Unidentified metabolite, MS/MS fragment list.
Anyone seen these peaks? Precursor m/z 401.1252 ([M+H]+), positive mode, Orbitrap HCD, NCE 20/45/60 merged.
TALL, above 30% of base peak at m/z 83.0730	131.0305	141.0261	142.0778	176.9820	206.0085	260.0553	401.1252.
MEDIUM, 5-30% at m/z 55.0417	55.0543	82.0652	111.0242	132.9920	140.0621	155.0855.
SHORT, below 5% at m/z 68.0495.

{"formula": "C17H19F3N4O2S", "smiles": "Cc1ncnc(N(C)C2CCCN(S(=O)(=O)c3cc(F)cc(F)c3)C2)c1F"}
